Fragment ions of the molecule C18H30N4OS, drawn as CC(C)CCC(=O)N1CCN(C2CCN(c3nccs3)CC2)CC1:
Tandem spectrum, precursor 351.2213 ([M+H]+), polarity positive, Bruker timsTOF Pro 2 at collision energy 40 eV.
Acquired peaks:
81.0699; 24 [C6H9+] | 86.0061; 25 [C3H4NS+] | 99.0922; 28 [C5H11N2+] | 113.0176; 999 [C4H5N2S+] | 115.0136; 51 | 139.0331; 125 [C6H7N2S+] | 167.0644; 571 [C8H11N2S+] | 169.0618; 30 | 253.1484; 34 [C12H21N4S+]
